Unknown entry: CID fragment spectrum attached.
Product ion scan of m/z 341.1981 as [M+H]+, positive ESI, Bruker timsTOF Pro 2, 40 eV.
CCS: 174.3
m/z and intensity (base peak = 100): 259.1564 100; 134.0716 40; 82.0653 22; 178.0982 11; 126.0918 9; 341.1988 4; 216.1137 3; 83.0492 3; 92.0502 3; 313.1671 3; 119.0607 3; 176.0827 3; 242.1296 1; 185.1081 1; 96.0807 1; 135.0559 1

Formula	C19H24N4O2
Groups	amide, pyridine, piperidine
Smiles	Cc1cccc(-c2noc(CC3CCN(C(=O)C4CCC4)CC3)n2)n1
